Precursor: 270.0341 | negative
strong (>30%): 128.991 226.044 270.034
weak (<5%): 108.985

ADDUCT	[M-H]-
NEUTRAL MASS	271.0411
FORMULA	C12H11ClFNO3
SMILES	O=C(O)C1CCN(C(=O)c2ccc(Cl)cc2F)C1
INSTRUMENT	Bruker timsTOF Pro 2
COLLISION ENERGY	20 eV
CCS	171.7
